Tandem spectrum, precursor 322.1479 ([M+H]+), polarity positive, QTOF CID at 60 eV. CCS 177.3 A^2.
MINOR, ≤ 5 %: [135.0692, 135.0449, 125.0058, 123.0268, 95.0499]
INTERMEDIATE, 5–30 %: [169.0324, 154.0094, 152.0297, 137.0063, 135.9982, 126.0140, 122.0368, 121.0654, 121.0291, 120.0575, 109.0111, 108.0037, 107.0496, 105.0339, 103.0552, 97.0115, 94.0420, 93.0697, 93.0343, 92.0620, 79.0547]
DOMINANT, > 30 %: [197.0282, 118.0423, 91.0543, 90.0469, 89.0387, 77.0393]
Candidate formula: C17H23NO3S
Annotated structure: Cc1ccc(C(=O)N(C2CCC2)C2CCC2)cc1S(C)(=O)=O
